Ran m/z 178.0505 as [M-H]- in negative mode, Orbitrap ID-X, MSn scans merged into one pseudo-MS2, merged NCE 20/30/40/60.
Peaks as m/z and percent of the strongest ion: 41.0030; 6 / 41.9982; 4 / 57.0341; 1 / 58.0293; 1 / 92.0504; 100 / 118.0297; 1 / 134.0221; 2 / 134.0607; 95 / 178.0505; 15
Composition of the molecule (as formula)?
C9H9NO3
Q: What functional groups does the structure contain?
carboxylic acid, amide, benzene ring
Tentative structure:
CC(=O)Nc1ccc(C(=O)O)cc1
What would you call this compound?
4-Acetamidobenzoic acid
Where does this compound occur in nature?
Baeospora myosura
